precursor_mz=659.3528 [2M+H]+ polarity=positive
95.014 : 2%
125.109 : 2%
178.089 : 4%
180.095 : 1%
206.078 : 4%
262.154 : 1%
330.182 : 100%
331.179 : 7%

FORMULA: C18H23N3O3
GROUPS: amide, piperidine, furan
SMILES: c1(C(=O)N2CCC(c3nc(C4CCCCC4)no3)CC2)ccoc1
INSTRUMENT: Bruker timsTOF Pro 2
COLLISION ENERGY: 40 eV
CCS: 271.1
